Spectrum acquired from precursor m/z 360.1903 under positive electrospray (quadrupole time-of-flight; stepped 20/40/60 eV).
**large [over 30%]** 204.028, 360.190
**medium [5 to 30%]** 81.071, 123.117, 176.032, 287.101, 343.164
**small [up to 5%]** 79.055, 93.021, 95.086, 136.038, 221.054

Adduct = [M+H]+
Formula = C17H24F3N3O2
Name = N-(2,2,6,6-tetramethylpiperidin-4-yl)-6-(2,2,2-trifluoroethoxy)pyridine-3-carboxamide
Smiles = CC1(C)CC(NC(=O)c2ccc(OCC(F)(F)F)nc2)CC(C)(C)N1
